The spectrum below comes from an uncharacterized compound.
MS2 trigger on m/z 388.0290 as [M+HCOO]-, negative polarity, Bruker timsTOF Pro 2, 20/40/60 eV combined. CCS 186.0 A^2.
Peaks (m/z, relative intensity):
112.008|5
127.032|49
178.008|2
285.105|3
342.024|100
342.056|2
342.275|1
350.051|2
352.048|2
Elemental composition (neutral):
C14H15Cl2N3OS
Which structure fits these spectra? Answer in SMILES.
C(C)(NC(=O)N(C)Cc1cscn1)c1ccc(Cl)cc1Cl
What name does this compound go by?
1-[(1R)-1-(2,4-dichlorophenyl)ethyl]-3-methyl-3-[(1,3-thiazol-4-yl)methyl]urea
